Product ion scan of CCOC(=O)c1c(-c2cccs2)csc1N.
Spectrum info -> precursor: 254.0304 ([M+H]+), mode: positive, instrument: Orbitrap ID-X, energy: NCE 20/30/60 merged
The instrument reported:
95.9901  0.14
97.0105  0.15
109.0106  0.21
121.0106  0.18
136.0216  0.17
152.9828  0.59
179.9939  0.13
180.9779  0.20
181.0015  0.13
207.9886  1.00
225.9991  0.81
254.0301  0.65
